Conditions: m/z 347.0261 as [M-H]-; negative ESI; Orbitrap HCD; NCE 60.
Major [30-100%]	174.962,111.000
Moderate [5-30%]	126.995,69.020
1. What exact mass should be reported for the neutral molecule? 348.0335
2. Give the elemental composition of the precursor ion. C16H12ClN2O3S-
3. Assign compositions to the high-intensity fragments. 111.000 C6H4Cl-
4. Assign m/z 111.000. C6H4Cl-
5. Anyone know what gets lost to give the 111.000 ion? C10H8N2O3S
6. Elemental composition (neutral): C16H13ClN2O3S
7. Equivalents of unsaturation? 11
8. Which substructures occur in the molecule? benzene ring, aryl chloride
9. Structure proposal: c1cc(S(=O)(=O)Cc2nc(-c3ccccc3C)no2)ccc1Cl
